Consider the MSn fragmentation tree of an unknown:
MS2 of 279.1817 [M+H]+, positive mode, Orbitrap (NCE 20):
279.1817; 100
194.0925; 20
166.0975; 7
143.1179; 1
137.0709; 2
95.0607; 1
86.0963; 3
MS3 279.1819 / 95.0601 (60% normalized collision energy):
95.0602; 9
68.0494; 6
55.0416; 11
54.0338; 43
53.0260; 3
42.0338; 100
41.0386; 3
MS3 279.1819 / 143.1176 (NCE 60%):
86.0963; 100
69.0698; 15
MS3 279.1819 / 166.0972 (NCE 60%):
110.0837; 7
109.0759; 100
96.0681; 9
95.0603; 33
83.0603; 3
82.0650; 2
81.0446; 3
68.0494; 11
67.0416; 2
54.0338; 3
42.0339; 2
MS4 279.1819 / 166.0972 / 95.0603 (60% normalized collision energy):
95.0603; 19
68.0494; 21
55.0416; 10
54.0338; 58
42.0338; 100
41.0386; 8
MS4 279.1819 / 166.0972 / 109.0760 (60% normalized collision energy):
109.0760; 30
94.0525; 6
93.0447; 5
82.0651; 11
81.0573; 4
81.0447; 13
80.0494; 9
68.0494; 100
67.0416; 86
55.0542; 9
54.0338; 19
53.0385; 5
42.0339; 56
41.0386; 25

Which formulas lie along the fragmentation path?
C14H23N4O2+, minus C9H16N2O2 gives C5H7N2+
C14H23N4O2+, minus C7H8N2O gives C7H15N2O+
C14H23N4O2+, minus C6H11NO gives C8H12N3O+, minus C3H5NO gives C5H7N2+
C14H23N4O2+, minus C6H11NO gives C8H12N3O+, minus C2H3NO gives C6H9N2+
1. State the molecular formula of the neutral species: C14H22N4O2
2. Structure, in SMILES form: Cn1cncc1CCC(=O)NCC(=O)N1CCCCC1
